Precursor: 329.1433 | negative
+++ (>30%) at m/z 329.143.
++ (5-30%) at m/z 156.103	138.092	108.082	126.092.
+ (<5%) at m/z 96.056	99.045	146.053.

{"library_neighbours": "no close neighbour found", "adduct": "[M-H]-", "candidate_formulas": "C14H20F2N4O3 (+0.7 ppm), C9H24ClFN8S (-3.5 ppm), C13H24F2O7 (+4.7 ppm); 25 CHNOPSFCl formulas within 5 ppm", "formula": "C14H20F2N4O3", "smiles": "Cn1ncc(NC(=O)N2CCOC(C3CCCO3)C2)c1C(F)F", "instrument": "Orbitrap ID-X", "collision_energy": "NCE 20%"}
